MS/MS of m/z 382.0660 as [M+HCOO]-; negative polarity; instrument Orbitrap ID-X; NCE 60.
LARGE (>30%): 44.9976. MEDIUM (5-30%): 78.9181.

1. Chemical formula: C16H20BrNO2
2. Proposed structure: O=C(Cc1ccc(Br)cc1)NC1CCC12CCOCC2
